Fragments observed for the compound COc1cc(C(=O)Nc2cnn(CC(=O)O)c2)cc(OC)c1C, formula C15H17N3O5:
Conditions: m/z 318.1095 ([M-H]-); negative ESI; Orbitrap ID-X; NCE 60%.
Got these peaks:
41.998|100
136.053|27
188.036|21
109.030|18
160.041|18
121.030|18
67.030|13
77.040|10
217.062|7
108.021|7
135.046|7
137.025|7
190.052|6
122.037|6
258.090|6
203.060|6
94.042|6
244.074|5
231.078|5
176.036|4
